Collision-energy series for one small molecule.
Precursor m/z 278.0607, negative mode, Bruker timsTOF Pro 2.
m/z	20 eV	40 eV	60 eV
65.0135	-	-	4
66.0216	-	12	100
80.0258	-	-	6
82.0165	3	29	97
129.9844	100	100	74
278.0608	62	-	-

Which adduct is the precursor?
[M-H]-
Q: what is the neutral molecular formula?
C12H13N3O3S
SMILES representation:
CC1CN(S(=O)(=O)c2cn[nH]c2)c2ccccc2O1
